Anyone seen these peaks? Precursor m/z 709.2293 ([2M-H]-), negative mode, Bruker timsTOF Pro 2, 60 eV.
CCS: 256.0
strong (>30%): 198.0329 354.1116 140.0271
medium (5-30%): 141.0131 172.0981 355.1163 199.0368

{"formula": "C17H22ClNO5", "fragments": "354.1116 C17H21ClNO5-, 198.0329 C9H9ClNO2-, 172.0981 C8H14NO3-, 141.0131 C7H6ClO-, 140.0271 C7H7ClN-", "smiles": "Cc1cc(OCC(=O)NCC(C(=O)O)C2CCOCC2)ccc1Cl"}
